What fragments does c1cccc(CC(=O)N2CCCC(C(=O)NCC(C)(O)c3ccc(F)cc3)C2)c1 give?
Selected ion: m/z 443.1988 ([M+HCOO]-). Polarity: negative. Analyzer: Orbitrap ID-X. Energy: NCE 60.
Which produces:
Major (30-100%) at m/z 183.1131 [C9H15N2O2-].
Moderate (5-30%) at m/z 44.9977 114.0555 [C5H8NO2-] 137.0402 98.0242 [C4H4NO2-] 154.0867 [C8H12NO2-] 165.1027 [C9H13N2O-] 95.0297 [C6H4F-] 141.1027 [C7H13N2O-].
Minor (0-5%) at m/z 41.9980 [CNO-] 72.0449 [C3H6NO-] 112.0764 [C6H10NO-] 70.0292 [C3H4NO-] 127.0870 [C6H11N2O-] 263.1198 [C14H16FN2O2-] 110.0605 [C6H8NO-].
